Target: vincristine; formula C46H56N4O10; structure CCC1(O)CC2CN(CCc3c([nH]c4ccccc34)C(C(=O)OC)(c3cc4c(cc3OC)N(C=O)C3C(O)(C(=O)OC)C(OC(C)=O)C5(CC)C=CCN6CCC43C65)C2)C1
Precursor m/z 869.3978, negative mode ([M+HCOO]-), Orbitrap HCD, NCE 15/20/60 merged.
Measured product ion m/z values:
Strong [30-100%]: 59.0133 [C2H3O2-]
Medium [5-30%]: 75.0080,122.0970 [C8H12N-],162.0910,661.3406 [C40H45N4O5-],733.3600 [C43H49N4O7-],823.3900 [C46H55N4O10-]
